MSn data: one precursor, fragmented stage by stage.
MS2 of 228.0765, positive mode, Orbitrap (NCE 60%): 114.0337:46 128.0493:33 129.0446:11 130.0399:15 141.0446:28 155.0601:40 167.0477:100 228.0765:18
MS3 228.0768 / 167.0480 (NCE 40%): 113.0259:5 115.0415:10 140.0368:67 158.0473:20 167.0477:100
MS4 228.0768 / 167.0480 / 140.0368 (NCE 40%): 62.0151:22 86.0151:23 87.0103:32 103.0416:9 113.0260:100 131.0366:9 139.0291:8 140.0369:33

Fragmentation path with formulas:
C12H10N3O2+, minus C2H5O2 gives C10H5N3+, minus CHN gives C9H4N2+
ADDUCT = [M+H]+
FORMULA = C12H9N3O2
SMILES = Cc1cc(C(=O)O)nn1-c1cccc(C#N)c1
NAME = 1-(3-cyanophenyl)-5-methyl-1H-pyrazole-3-carboxylic acid
